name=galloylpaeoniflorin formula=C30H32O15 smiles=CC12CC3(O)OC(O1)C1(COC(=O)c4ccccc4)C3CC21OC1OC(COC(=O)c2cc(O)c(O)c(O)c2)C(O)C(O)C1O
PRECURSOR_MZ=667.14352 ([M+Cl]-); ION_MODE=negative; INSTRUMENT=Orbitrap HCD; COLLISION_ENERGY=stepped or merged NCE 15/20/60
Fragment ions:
631.16564	15	C30H31O15-
356.07970	20
313.05572	16	C13H13O9-
271.04462	10	C11H11O8-
211.02387	24	C9H7O6-
169.01332	100	C7H5O5-
168.00549	9	C7H4O5-
151.00276	12	C7H3O4-
125.02364	34	C6H5O3-
124.01592	11	C6H4O3-
123.00805	13	C6H3O3-
121.02882	31	C7H5O2-
